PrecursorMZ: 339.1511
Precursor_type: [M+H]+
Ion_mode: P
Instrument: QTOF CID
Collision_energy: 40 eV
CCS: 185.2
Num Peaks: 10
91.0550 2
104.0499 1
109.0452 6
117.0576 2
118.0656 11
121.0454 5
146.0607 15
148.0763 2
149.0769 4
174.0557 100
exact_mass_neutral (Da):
338.1431
What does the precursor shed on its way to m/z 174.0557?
C10H12FN
Which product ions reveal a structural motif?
109.0452 = fluorobenzyl
Q: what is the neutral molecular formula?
C20H19FN2O2
Give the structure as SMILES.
O=C1CCc2cc(C(=O)NCC3(c4ccc(F)cc4)CC3)ccc2N1
